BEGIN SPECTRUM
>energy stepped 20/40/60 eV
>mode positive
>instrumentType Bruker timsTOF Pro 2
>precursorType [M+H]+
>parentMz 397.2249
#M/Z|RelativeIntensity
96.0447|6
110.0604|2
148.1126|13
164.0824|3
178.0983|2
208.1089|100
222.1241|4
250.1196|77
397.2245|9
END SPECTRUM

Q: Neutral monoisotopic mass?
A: 396.2161
Q: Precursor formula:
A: C22H29N4O3+
Q: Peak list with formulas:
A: 250.1196 C12H16N3O3+; 222.1241 C11H16N3O2+; 208.1089 C10H14N3O2+; 164.0824 C8H10N3O+; 148.1126 C10H14N+; 96.0447 C5H6NO+
Q: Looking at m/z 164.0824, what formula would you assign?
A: C8H10N3O+
Q: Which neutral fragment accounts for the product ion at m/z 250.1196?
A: C10H13N
Q: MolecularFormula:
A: C22H28N4O3
Q: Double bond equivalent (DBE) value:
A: 11
Q: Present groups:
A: amide; benzene ring; morpholine; pyrimidine
Q: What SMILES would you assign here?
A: O=C(CCc1c(C)nc(N2CCOCC2)[nH]c1=O)N1Cc2ccccc2CC1C
